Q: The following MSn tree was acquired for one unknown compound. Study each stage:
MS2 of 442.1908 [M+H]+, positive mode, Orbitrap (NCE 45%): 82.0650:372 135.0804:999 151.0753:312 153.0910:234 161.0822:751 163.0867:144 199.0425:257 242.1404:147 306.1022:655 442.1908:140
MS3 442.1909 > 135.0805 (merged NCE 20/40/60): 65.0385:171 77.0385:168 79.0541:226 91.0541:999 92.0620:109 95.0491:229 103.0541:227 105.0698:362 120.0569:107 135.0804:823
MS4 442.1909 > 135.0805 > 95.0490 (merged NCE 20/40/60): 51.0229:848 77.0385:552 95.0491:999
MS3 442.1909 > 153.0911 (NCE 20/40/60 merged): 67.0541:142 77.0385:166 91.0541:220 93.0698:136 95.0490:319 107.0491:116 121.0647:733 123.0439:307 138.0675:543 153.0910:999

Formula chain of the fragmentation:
C22H28N5O3S+ -(C13H17N5O2S)-> C9H11O+ -(C3H4)-> C6H7O+
Which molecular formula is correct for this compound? C22H27N5O3S
Any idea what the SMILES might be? c1(C)cc(OC)c(C)cc1S(=O)(=O)N1CCC(c2nnc3ccc(C4CC4)nn23)CC1
